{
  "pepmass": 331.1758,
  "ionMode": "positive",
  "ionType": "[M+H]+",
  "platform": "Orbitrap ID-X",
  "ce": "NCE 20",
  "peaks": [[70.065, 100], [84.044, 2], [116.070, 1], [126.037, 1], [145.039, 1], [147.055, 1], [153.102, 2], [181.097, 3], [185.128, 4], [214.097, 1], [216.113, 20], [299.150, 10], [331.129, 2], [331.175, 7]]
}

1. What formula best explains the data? C17H22N4O3
2. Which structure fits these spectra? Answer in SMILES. COCCCNC(=O)N1CCCC1c1nc(-c2ccccc2)no1
3. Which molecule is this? N-(3-methoxypropyl)-2-(3-phenyl-1,2,4-oxadiazol-5-yl)pyrrolidine-1-carboxamide
